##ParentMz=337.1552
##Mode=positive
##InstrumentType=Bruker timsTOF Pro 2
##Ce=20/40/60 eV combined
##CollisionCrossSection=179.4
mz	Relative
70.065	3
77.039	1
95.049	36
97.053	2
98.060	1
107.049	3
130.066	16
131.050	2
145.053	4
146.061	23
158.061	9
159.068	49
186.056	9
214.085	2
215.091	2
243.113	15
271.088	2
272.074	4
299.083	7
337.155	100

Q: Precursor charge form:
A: [M+H]+
Q: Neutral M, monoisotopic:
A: 336.1474
Q: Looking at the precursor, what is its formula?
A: C20H21N2O3+
Q: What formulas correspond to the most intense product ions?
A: 159.068 C10H9NO+; 146.061 C9H8NO+; 95.049 C6H7O+
Q: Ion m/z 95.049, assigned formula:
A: C6H7O+
Q: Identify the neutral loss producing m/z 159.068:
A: C10H12NO2
Q: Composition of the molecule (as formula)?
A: C20H20N2O3
Q: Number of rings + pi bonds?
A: 12
Q: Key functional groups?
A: amide, benzene ring, pyridine, furan
Q: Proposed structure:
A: c12ccccc1c(=O)ccn2CC(=O)N(Cc1ccc(C)o1)C1CC1
